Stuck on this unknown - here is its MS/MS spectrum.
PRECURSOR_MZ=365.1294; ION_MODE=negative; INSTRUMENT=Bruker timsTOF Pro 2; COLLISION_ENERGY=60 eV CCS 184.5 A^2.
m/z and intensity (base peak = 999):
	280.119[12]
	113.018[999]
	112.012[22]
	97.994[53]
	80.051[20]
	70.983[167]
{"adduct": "[M-H]-", "formula": "C16H22N4O4S", "smiles": "O=C(O)c1csc(CNC(=O)C2CCCN(C(=O)N3CCCC3)C2)n1"}
